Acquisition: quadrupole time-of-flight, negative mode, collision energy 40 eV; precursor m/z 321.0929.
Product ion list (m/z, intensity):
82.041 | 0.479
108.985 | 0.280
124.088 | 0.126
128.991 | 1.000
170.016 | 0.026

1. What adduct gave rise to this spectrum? [M-H-H2O]-
2. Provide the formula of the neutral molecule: C15H18ClFN4O2
3. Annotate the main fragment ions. 128.991 C6H3ClF-; 124.088 C6H10N3-; 108.985 C6H2Cl-; 82.041 C3H4N3-
4. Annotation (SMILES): CCCn1nccc1NC(=O)NC(CO)c1ccc(Cl)c(F)c1
5. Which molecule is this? 1-[1-(4-chloro-3-fluorophenyl)-2-hydroxyethyl]-3-(1-propyl-1H-pyrazol-5-yl)urea
